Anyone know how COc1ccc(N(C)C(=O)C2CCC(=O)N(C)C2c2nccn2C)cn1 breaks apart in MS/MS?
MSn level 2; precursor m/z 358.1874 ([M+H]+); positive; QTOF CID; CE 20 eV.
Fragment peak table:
83.0606	69	C4H7N2+
124.0872	56	C6H10N3+
165.0662	44	C8H9N2O2+
176.1181	29	C10H14N3+
189.0663	40	C10H9N2O2+
192.1126	47	C10H14N3O+
220.1085	816	C11H14N3O2+
245.0922	466	C13H13N2O3+
276.1340	129	C14H18N3O3+
327.1445	229	C17H19N4O3+
358.1875	999	C18H24N5O3+
CCS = 182.5
